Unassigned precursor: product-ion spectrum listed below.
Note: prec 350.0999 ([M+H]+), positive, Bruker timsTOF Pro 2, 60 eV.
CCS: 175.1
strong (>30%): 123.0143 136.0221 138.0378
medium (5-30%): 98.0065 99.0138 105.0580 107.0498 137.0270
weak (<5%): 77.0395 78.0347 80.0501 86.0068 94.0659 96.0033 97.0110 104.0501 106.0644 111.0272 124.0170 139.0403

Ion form [M+H]+; neutral M computed as 350.0999 - 1.0073 = 349.0926.
95 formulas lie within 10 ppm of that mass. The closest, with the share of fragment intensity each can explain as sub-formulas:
C18H14F3NO3 +0.1 ppm, 100%
C14H13F2N7S +1.4 ppm, 100%
C16H19N3O2S2 +2.2 ppm, 100%
Although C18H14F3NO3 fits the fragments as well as C16H19N3O2S2 does, the formula is C16H19N3O2S2 (+2.2 ppm, RDBE 9).
Consistent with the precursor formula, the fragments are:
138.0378 C7H8NS+, loss of C9H12N2O2S
136.0221 C7H6NS+, loss of C9H14N2O2S
123.0143 C6H5NS+, loss of C10H15N2O2S
111.0272 C6H7S+, loss of C10H13N3O2S
105.0580 C7H7N+, loss of C9H13N2O2S2
99.0138 C4H5NS+, loss of C12H15N2O2S
98.0065 C4H4NS+, loss of C12H16N2O2S
Fragmentation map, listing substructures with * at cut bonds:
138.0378 *C(c1nccs1)C1CC1
136.0221 *C(c1nccs1)C1CC1
105.0580 *NCc1ccc(*)cc1
99.0138 *C(*)c1nccs1
It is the C16H19N3O2S2 compound drawn as CS(=O)c1ccc(CNC(=O)NC(c2nccs2)C2CC2)cc1.
